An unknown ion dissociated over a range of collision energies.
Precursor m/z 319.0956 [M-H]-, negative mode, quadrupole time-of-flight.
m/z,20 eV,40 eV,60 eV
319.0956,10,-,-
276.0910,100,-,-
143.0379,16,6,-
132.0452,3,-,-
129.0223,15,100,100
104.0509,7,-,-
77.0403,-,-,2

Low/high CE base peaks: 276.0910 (C14H15ClN3O-) / 129.0223 (C5H6ClN2-).
{"fragments": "276.0910 C14H15ClN3O-; 143.0379 C6H8ClN2-; 129.0223 C5H6ClN2-", "formula": "C15H17ClN4O2", "smiles": "Cc1nn(CC(=O)NC(C(N)=O)c2ccccc2)c(C)c1Cl"}
